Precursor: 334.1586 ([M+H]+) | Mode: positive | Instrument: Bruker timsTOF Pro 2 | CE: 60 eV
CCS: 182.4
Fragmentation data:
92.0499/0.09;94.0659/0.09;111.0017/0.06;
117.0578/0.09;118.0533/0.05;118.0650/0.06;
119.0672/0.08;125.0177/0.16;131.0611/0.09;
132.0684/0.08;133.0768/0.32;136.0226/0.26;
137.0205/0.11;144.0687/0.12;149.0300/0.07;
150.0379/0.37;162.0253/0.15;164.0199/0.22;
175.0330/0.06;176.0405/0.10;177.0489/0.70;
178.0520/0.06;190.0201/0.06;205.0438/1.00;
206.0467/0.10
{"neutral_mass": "333.1511", "formula": "C17H23N3O2S", "groups": "amide, alcohol, thiazole", "smiles": "Cc1cc(C(=O)NC2CCCC2(C)CO)c(C)n1-c1nccs1"}
